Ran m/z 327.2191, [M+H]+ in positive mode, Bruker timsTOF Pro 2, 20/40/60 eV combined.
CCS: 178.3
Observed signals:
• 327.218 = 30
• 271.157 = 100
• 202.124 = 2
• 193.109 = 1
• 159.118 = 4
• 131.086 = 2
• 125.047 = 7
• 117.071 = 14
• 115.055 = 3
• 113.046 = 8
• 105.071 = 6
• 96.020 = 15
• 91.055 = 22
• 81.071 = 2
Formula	C19H26N4O
Groups	amide; benzene ring; piperidine
Smiles	CC1(c2ccccc2)CCCN(C(=O)c2ncn(C(C)(C)C)n2)C1
